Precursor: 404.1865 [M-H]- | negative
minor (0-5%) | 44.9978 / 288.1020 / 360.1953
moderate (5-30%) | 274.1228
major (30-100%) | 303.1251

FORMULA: C25H27NO4
RDBE: 13
GROUPS: carboxylic acid; benzene ring; pyridine
SMILES: Cc1nc2ccccc2c(-c2ccc3c(c2)CCCO3)c1C(OC(C)(C)C)C(=O)O
INSTRUMENT: Orbitrap ID-X
COLLISION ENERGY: stepped or merged NCE 15/20/60
